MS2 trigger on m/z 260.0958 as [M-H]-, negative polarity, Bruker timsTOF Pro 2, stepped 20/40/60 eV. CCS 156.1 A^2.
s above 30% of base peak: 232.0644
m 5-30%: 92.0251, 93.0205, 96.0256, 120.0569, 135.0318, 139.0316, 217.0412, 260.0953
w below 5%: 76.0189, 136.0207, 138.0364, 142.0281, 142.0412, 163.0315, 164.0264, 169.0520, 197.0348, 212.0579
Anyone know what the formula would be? C12H12FN5O
Structure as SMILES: O=C(NC1(c2nnc[nH]2)CCC1)c1cncc(F)c1
